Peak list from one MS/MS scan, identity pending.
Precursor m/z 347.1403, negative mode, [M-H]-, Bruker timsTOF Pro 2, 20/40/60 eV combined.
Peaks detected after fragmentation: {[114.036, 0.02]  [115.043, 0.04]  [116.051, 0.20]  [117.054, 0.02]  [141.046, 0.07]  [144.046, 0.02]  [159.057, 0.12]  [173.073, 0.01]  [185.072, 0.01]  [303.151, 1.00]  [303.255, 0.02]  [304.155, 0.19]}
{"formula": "C21H20N2O3", "smiles": "O=C(c1cccc2cc[nH]c12)N1CCC(C(=O)O)(c2ccccc2)CC1"}
